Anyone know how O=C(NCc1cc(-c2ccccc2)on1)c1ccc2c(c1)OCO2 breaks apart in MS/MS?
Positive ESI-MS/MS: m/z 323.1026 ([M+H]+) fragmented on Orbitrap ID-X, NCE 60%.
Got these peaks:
65.0383[8.6]
109.0280[2.4]
121.0281[7.4]
139.0387[6.7]
149.0231[100.0]
